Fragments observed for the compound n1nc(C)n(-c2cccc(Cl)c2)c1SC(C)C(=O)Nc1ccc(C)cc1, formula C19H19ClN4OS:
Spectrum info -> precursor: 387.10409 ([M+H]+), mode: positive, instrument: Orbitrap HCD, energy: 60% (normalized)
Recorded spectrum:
42.03359|54.6 [C2H4N+]
83.05991|23.1
117.06961|7.1
118.06482|4.8 [C8H8N+]
119.07251|11.9 [C8H9N+]
119.08472|3.7
127.01789|18.2 [C9H3O+]
134.09598|49.7 [C9H12N+]
142.97127|10.5
151.00555|5.0
152.02563|10.2
167.03677|18.8
168.04428|4.9
194.04771|9.8 [C9H9ClN3+]
226.01990|100.0 [C9H9ClN3S+]
252.03525|34.3 [C11H11ClN3S+]
